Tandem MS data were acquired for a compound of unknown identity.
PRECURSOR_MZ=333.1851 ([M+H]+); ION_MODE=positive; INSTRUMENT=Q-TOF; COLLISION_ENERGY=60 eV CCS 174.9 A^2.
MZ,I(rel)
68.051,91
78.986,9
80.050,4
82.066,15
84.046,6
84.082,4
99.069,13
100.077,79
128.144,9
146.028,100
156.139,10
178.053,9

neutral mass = 332.1770
precursor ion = C15H29N2O4S+
fragments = 146.028 C5H8NO2S+; 100.077 C5H10NO+; 99.069 C5H9NO+; 82.066 C5H8N+; 68.051 C4H6N+
diagnostic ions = 84.082 = tetrahydropyridinium (piperidine type)
formula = C15H28N2O4S
rdbe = 3
groups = amide; methoxy; sulfonamide; piperidine; pyrrolidine
smiles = CCCC1CCCCN1C(=O)C1CC(OC)CN1S(C)(=O)=O
